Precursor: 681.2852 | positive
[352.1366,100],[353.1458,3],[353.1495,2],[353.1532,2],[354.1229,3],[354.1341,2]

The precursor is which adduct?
[2M+Na]+
Elemental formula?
C16H19N5O3
Which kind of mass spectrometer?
Bruker timsTOF Pro 2
Which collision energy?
20 eV
Collision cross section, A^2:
265.1
